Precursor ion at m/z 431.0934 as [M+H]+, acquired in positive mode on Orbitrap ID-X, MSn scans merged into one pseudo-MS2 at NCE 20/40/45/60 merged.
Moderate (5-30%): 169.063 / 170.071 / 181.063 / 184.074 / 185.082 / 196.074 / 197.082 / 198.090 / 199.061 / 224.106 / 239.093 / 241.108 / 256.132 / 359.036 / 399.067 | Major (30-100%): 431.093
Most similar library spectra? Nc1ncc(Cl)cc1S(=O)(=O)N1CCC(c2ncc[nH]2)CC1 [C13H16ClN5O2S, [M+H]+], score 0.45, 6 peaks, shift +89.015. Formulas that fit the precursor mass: C16H23ClF3N2O2PS (+0.6 ppm), C20H19ClN4O3S (-1.2 ppm), C13H13ClF6N8 (+1.2 ppm), C17H25ClF2O4S2 (+2.4 ppm), C18H24Cl2F3O2P (+4.2 ppm); 155 CHNOPSFCl formulas within 5 ppm. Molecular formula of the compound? C20H19ClN4O3S. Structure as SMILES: COCCCn1c(N)c(S(=O)(=O)c2ccc(Cl)cc2)c2nc3ccccc3nc21.
